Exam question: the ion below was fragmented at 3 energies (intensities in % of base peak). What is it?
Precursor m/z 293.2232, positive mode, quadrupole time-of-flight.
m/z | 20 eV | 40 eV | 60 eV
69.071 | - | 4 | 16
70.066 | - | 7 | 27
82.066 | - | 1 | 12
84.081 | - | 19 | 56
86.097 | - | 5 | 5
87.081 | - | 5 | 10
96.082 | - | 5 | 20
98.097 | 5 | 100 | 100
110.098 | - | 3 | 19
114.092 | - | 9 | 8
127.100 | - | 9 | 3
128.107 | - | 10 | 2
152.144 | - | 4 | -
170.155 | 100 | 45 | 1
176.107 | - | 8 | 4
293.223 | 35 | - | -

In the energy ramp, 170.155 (C10H20NO+) starts as the base peak and 98.097 (C6H12N+) ends as it.
Selected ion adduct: [M+H]+
Which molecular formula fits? C17H28N2O2
Predicted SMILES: COc1cccc(NC2CCN(CC(O)C(C)C)CC2)c1
